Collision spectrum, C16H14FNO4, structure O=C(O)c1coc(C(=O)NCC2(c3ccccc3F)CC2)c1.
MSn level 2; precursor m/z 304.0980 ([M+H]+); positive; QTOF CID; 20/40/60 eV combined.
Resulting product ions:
> 30 % | 139.004, 109.046, 149.077, 304.098
5–30 % | 92.998, 156.030, 134.053, 168.030, 120.993, 133.046, 129.071, 147.061, 83.029
≤ 5 % | 128.062, 95.014, 111.008
CCS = 168.8
